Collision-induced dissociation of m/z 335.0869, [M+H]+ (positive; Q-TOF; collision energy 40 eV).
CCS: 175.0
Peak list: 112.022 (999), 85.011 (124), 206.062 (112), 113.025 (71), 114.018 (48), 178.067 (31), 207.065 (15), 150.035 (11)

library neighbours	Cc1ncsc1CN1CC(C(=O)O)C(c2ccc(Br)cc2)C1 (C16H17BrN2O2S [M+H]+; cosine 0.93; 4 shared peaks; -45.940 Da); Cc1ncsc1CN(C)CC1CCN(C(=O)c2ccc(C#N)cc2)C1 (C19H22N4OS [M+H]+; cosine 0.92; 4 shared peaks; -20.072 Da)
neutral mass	334.0787
formula	C16H15FN2O3S
fragments	206.062 C11H9FNO2+, 178.067 C10H9FNO+, 112.022 C5H6NS+
smiles	c1c(N2CCCC2=O)ccc(F)c1C(=O)OCc1scnc1C
